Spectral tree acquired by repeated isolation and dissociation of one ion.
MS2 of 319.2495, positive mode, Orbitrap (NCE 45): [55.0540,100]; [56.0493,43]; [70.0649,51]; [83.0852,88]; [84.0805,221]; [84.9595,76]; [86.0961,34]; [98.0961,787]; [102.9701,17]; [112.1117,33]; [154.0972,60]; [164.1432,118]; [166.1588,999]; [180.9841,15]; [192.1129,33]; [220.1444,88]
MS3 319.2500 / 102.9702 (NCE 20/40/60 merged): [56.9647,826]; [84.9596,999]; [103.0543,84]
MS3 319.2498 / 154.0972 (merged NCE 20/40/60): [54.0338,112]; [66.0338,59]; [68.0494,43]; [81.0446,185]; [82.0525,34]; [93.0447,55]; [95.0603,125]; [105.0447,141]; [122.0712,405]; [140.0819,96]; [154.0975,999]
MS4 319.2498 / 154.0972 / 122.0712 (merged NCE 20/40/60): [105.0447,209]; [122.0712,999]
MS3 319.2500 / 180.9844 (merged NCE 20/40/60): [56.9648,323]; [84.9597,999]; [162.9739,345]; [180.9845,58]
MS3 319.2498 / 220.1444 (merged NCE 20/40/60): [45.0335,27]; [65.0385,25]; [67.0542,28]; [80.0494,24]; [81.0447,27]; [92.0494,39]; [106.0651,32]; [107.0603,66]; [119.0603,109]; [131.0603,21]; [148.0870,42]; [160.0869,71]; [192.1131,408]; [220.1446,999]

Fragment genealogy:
C18H31N4O+, minus C11H19N gives C7H12N3O+, minus CH4O gives C6H8N3+
C18H31N4O+, minus C6H13N gives C12H18N3O+
How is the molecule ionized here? [M+H]+
Formula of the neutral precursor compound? C18H30N4O
Structure, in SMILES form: COCc1nc(C)cc(NC2CCN(CC3CCCC3)CC2)n1
